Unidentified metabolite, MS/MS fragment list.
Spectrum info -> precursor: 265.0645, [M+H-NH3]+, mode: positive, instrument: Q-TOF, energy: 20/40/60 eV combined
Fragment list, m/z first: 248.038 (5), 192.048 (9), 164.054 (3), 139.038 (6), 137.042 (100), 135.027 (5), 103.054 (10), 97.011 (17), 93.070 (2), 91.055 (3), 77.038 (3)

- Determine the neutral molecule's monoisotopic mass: 281.0834
- Suggest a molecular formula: C12H15N3O3S
- Output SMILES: NC(=O)C(NC(=O)C1CCCc2sccc21)C(N)=O
- Which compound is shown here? 2-[(4,5,6,7-tetrahydro-1-benzothiophen-4-yl)formamido]propanediamide
